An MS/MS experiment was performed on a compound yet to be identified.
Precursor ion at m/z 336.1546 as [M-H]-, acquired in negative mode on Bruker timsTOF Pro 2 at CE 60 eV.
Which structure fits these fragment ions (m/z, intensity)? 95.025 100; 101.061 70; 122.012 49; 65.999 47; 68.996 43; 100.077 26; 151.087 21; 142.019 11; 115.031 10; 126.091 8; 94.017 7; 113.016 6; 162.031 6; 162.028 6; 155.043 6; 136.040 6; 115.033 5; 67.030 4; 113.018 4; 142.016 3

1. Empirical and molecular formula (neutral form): C14H22F3N3O3
2. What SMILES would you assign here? CC(C)(C)C(=O)N1CCCC1C(=O)NCC(=O)NCC(F)(F)F
3. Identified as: 2-{[1-(2,2-dimethylpropanoyl)pyrrolidin-2-yl]formamido}-N-(2,2,2-trifluoroethyl)acetamide
